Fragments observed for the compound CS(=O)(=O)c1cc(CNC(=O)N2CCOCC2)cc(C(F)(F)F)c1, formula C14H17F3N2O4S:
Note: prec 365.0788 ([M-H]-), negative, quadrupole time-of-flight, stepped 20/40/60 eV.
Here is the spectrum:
```text
- 78.9866 32 "CH3O2S-"
- 160.0143 56
- 199.0253 83
- 223.0063 196
- 224.0495 25
- 262.9872 24
- 278.0107 518 "C10H7F3NO3S-"
- 365.0789 999 "C14H16F3N2O4S-"
```
CCS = 178.8
